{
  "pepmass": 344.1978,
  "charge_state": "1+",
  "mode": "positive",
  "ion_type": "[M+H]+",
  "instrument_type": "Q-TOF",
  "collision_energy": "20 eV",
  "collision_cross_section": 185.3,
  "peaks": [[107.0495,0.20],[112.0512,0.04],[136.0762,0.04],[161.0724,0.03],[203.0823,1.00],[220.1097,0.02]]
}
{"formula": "C19H25N3O3", "smiles": "COc1ccccc1C(NC(=O)CCC1CCCC1)c1noc(C)n1"}
